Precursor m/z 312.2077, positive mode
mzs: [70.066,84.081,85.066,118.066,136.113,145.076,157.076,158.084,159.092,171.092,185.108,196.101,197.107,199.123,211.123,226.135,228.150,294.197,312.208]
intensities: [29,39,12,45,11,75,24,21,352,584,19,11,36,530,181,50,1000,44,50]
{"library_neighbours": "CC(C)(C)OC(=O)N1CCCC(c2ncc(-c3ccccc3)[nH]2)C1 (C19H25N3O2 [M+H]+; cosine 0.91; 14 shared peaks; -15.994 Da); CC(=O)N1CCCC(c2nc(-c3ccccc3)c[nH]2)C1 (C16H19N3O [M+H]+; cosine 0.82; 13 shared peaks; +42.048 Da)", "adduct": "[M+H]+", "neutral_mass": "311.1998", "formula": "C19H25N3O", "diagnostic_ions": "84.081 = tetrahydropyridinium (piperidine type)", "smiles": "CC(C)CC(=O)N1CCCC(c2nc(-c3ccccc3)c[nH]2)C1", "name": "3-methyl-1-[3-(4-phenyl-1H-imidazol-2-yl)piperidin-1-yl]butan-1-one", "instrument": "Bruker timsTOF Pro 2", "collision_energy": "40 eV", "ccs": "178.2"}
